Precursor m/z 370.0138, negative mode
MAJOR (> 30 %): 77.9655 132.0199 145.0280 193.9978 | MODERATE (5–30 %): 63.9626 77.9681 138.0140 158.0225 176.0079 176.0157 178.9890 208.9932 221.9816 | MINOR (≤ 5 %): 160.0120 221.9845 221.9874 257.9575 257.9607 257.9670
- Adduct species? [M-H]-
- Mass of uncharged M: 371.0206
- Formulas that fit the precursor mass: C16H9N3O6S (-0.3 ppm), C11H7ClF5N5O2 (+0.6 ppm), C14H3F2N7O4 (-1.0 ppm), C13H13ClF3NO4S (+1.3 ppm), C18H7F2NO6 (-8.3 ppm); 161 CHNOPSFCl formulas within 10 ppm
- Assigned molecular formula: C13H13ClF3NO4S
- Write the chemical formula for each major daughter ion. 145.0280 C7H4F3-; 77.9655 NO2S-; 63.9626 O2S-
- What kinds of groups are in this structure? carboxylic acid; sulfonamide; benzene ring; piperidine; trifluoromethyl; aryl chloride
- Please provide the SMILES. O=C(O)C1CCN(S(=O)(=O)c2cc(C(F)(F)F)ccc2Cl)CC1
- Instrument: Bruker timsTOF Pro 2
- Which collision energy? 60 eV
- Collision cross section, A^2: 177.9
